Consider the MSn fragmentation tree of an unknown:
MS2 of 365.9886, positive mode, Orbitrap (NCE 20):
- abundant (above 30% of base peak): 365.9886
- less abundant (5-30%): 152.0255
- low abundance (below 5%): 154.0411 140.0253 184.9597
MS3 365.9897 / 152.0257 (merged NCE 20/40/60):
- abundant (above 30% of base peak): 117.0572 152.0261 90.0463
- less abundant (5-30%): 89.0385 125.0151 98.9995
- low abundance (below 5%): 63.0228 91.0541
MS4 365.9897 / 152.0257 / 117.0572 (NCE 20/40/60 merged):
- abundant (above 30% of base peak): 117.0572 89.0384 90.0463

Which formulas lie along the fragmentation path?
C16H14BrClNO2+, minus C8H7BrO2 gives C8H7ClN+, minus Cl gives C8H7N+
Q: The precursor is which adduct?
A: [M+H]+
Q: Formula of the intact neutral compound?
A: C16H13BrClNO2
Q: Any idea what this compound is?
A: 7-bromo-4-(2-chloro-6-methylphenyl)-2,3,4,5-tetrahydro-1,4-benzoxazepin-3-one
Q: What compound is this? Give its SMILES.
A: Cc1cccc(Cl)c1N1Cc2cc(Br)ccc2OCC1=O
